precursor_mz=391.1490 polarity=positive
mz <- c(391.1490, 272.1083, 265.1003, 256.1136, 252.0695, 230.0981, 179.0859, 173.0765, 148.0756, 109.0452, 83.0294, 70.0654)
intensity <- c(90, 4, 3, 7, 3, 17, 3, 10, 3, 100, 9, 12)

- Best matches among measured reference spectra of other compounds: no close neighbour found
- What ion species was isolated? [M+H]+
- Monoisotopic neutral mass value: 390.1413
- Which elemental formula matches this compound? C20H23FN2O3S
- Which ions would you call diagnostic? 109.0452 = fluorobenzyl, 70.0654 = pyrrolinium (proline/pyrrolidine immonium)
- Name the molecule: N-[(3-fluorophenyl)methyl]-N,2-dimethyl-5-(pyrrolidine-1-sulfonyl)benzamide
- Structure, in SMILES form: Cc1ccc(S(=O)(=O)N2CCCC2)cc1C(=O)N(C)Cc1cccc(F)c1
- MS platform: Bruker timsTOF Pro 2
- CE: stepped 20/40/60 eV
- Collision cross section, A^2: 192.7
